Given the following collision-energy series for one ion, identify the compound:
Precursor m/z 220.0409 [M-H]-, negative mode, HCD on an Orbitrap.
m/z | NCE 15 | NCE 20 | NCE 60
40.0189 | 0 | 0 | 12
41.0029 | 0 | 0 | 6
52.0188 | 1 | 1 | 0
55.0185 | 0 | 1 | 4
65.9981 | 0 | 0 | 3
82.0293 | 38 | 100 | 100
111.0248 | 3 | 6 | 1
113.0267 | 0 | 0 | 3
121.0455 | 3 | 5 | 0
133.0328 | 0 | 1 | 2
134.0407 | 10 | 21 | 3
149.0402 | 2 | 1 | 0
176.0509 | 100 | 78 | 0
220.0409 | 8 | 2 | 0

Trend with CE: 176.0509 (C10H7FNO-) dominant early, 82.0293 (C4H4NO-) dominant late.
Major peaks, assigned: 176.0509 C10H7FNO-, 134.0407 C8H5FN-, 82.0293 C4H4NO-
Based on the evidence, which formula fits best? C11H8FNO3
Structure, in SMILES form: Cc1onc(-c2ccc(F)cc2)c1C(=O)O
